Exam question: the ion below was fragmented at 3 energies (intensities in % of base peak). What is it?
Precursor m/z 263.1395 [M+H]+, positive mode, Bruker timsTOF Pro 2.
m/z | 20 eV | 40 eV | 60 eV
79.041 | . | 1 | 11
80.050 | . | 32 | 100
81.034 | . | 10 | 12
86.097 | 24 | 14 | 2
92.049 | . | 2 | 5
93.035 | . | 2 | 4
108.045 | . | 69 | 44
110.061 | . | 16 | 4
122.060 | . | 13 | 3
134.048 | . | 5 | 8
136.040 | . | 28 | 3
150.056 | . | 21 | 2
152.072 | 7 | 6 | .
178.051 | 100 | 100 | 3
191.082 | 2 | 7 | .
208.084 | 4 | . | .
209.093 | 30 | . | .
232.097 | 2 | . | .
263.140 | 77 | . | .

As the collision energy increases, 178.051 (C9H8NO3+) gives way to 80.050 (C5H6N+) as the dominant ion.
1. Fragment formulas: 209.093 C10H13N2O3+, 178.051 C9H8NO3+, 150.056 C8H8NO2+, 136.040 C7H6NO2+, 122.060 C7H8NO+, 110.061 C6H8NO+, 108.045 C6H6NO+, 86.097 C5H12N+
2. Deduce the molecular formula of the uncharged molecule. C14H18N2O3
3. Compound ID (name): N-(cyclopropylmethyl)-5-acetamido-2-hydroxy-N-methylbenzamide
4. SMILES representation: CC(=O)Nc1ccc(O)c(C(=O)N(C)CC2CC2)c1
